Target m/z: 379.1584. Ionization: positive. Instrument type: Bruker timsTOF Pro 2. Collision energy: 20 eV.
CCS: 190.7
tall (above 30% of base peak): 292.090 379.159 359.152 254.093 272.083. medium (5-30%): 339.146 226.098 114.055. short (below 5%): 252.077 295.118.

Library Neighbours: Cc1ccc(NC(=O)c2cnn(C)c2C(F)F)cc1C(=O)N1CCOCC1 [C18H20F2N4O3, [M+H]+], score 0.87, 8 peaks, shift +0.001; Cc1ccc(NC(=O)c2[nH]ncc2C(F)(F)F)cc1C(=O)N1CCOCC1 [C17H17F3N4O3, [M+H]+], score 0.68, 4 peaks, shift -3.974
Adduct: [M+H]+
Formula: C18H20F2N4O3
Smiles: Cc1ccc(NC(=O)c2cn(C)nc2C(F)F)cc1C(=O)N1CCOCC1
Name: 3-(difluoromethyl)-1-methyl-N-[4-methyl-3-(morpholine-4-carbonyl)phenyl]-1H-pyrazole-4-carboxamide
